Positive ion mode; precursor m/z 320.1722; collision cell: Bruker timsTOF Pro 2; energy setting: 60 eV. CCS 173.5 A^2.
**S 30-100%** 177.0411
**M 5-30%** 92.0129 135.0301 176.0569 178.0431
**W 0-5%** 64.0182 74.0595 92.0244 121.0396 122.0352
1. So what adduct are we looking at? [M+H]+
2. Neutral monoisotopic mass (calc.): 319.1644
3. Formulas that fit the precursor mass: C15H21N5O3 (+1.5 ppm), C14H26ClN3O3 (-4.2 ppm), C13H18FN9 (-6.3 ppm), C10H19F2N9O (-9.8 ppm); 21 CHNOPSFCl formulas within 10 ppm
4. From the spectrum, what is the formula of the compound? C15H21N5O3
5. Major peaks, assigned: 177.0411 C7H5N4O2+, 176.0569 C7H6N5O+, 135.0301 C5H3N4O+
6. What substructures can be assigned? amide; pyrazole; pyrimidine
7. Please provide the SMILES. CC(C)C1COCCN(C(=O)c2n[nH]c3c(=O)n(C)cnc23)C1
